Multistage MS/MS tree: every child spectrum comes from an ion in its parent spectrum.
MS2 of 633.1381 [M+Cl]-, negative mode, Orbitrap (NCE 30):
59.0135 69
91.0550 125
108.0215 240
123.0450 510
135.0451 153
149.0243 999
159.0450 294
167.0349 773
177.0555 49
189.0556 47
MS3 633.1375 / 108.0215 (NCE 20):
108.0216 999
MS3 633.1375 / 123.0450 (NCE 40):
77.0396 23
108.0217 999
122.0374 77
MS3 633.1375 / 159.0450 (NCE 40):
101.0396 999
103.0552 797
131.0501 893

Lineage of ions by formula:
C30H30ClO13-, minus C24H26ClO11 gives C6H4O2-
C30H30ClO13-, minus C23H23ClO11 gives C7H7O2-
C30H30ClO13-, minus C20H23ClO11 gives C10H7O2-
Formula	C30H30O13
Class	Lipids and lipid-like molecules > Saccharolipids
Np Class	Shikimates and Phenylpropanoids > Phenylethanoids (C6-C2) > Phenylethanoids
Smiles	O=C1C=CC(O)(CC(=O)OCC2OC(OC(=O)CC3(O)C=CC(=O)C=C3)C(OC(=O)Cc3ccccc3)C(O)C2O)C=C1
Name	Jacaglabroside b
